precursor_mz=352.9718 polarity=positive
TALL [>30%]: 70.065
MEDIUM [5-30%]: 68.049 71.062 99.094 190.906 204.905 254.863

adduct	[M+H]+
formula	C11H14BrClN2O2S
precursor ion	C11H15BrClN2O2S+
fragments	71.062 C3H7N2+, 70.065 C4H8N+, 68.049 C4H6N+
groups	secondary amine; sulfonamide; benzene ring; pyrrolidine; aryl chloride; aryl bromide
smiles	CN(C1CCNC1)S(=O)(=O)c1ccc(Br)cc1Cl
instrument	Bruker timsTOF Pro 2
collision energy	60 eV
ccs	166.9
